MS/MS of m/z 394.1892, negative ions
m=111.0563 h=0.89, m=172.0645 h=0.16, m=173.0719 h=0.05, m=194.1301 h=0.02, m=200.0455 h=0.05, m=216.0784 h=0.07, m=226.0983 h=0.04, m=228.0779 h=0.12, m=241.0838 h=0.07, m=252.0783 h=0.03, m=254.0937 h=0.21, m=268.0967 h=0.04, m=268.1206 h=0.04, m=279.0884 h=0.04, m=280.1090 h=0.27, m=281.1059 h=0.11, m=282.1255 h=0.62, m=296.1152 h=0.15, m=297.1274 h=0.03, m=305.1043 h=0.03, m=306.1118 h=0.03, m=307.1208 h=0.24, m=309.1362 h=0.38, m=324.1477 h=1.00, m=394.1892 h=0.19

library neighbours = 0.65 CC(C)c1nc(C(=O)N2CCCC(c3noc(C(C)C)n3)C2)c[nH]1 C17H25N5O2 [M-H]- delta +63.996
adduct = [M-H]-
formula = C21H25N5O3
fragments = 324.1477 C17H18N5O2-, 282.1255 C16H16N3O2-, 111.0563 C5H7N2O-
smiles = CC(C)c1nc(C2CCN(C(=O)c3ccc4c(c3)[nH]c(=O)n4C3CC3)CC2)no1
instrument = Bruker timsTOF Pro 2
collision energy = 40 eV
ccs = 213.6
